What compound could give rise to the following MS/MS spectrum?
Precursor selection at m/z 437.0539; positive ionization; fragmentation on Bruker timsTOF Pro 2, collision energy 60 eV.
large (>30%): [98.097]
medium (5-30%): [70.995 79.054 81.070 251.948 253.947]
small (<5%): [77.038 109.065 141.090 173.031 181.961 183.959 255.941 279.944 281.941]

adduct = [M+H]+
formula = C19H21BrN2O3S
rdbe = 10
smiles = COC(=O)C1(NC(=O)Cc2csc(-c3cccc(Br)c3)n2)CCCCC1
